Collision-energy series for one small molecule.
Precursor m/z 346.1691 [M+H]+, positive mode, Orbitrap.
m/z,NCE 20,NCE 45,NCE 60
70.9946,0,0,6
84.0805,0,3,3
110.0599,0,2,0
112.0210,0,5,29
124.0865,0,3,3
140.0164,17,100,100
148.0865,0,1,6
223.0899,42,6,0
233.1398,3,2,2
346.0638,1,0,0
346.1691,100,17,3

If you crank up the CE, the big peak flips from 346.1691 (C17H24N5OS+) to 140.0164 (C6H6NOS+).
1. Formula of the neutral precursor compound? C17H23N5OS
2. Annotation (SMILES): Cc1cnc(N(C)C2CCCN(C(=O)c3sc(C)nc3C)C2)nc1
